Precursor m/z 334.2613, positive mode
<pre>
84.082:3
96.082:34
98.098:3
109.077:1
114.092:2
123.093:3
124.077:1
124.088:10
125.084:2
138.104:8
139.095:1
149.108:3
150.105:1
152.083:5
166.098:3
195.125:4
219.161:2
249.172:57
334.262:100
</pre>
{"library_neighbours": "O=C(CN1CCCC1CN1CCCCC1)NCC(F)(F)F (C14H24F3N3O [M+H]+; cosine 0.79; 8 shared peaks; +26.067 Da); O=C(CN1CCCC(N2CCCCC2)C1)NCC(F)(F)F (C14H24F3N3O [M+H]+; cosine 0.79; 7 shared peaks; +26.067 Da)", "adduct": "[M+H]+", "formula": "C18H31N5O", "fragments": "249.172 C13H21N4O+, 195.125 C9H15N4O+, 152.083 C7H10N3O+, 138.104 C7H12N3+, 124.088 C6H10N3+, 123.093 C7H11N2+, 96.082 C6H10N+, 84.082 C5H10N+", "diagnostic_ions": "84.082 = tetrahydropyridinium (piperidine type)", "smiles": "Cc1nn(C)c(C)c1NC(=O)CN1CCCC1CN1CCCCC1", "name": "2-{2-[(piperidin-1-yl)methyl]pyrrolidin-1-yl}-N-(1,3,5-trimethyl-1H-pyrazol-4-yl)acetamide", "instrument": "Bruker timsTOF Pro 2", "collision_energy": "20/40/60 eV combined", "ccs": "184.7"}
